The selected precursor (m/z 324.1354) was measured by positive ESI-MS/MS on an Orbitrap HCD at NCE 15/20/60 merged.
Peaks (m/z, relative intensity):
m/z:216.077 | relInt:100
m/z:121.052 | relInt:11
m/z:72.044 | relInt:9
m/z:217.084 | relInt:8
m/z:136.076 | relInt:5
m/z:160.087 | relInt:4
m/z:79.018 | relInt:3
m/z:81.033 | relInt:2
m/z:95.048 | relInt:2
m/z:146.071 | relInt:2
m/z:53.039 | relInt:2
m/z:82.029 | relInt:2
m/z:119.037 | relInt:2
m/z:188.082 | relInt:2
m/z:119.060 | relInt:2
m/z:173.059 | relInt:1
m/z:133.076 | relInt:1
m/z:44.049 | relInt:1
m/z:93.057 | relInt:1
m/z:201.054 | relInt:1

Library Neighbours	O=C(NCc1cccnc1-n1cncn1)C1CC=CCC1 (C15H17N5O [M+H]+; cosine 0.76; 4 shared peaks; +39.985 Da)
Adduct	[M+H]+
Formula	C18H17N3O3
Precursor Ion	C18H18N3O3+
Smiles	Cc1ccccc1OCc1ccc(-c2nc(C#N)c(N(C)C)o2)o1
